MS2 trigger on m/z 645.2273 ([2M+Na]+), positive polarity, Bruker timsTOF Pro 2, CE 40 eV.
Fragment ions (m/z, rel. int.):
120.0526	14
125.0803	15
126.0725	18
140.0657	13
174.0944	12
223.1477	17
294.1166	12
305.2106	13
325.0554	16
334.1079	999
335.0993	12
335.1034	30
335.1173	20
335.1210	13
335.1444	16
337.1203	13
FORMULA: C16H14FN5O
FRAGMENTS: 334.1079 C16H14FN5NaO+
SMILES: C1CC1Nc1cc(F)ccc1NC(=O)c1cnn2ncccc12
